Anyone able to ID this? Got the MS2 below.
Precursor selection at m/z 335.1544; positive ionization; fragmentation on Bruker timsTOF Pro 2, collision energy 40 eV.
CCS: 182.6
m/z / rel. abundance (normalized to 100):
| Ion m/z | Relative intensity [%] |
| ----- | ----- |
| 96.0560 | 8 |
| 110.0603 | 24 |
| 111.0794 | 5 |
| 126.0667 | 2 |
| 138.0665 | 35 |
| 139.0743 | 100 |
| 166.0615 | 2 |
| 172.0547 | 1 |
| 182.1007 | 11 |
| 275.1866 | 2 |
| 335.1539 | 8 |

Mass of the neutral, [M+H]+ basis: 335.1544 - 1.0073 = 334.1471 Da
Even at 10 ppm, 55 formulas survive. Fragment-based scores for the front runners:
C13H23FN4O3S -1.1 ppm, 100%
C16H22N4O2S +2.3 ppm, 100%
C14H27N2O3PS -2.6 ppm, 100%
Coverage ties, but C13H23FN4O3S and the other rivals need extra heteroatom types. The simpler C16H22N4O2S is right (+2.3 ppm; RDBE 8).
Candidate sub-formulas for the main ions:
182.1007 C10H16NS+, loss of C6H7N3O2
138.0665 C6H8N3O+, loss of C10H15NOS
96.0560 C4H6N3+, loss of C12H17NO2S
Match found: C16H22N4O2S / n1nc2n(c1Cn1c3c(sc1=O)CC(CCC)CC3)CCOC2
